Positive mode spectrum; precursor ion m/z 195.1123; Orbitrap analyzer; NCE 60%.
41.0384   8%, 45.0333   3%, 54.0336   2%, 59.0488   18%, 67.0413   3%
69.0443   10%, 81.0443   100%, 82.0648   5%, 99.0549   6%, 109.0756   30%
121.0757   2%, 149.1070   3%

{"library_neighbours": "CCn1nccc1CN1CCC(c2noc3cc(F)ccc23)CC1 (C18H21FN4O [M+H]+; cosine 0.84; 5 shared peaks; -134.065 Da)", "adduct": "[M+H]+", "neutral_mass": "194.1055", "candidate_formulas": "C5H15ClN6 (+1.8 ppm), C10H14N2O2 (-2.6 ppm)", "formula": "C10H14N2O2", "fragments": "109.0756 C6H9N2+, 81.0443 C4H5N2+, 69.0443 C3H5N2+, 59.0488 C3H7O+, 41.0384 C3H5+", "smiles": "CC(C)(C(=O)O)n1ccc(C2CC2)n1"}
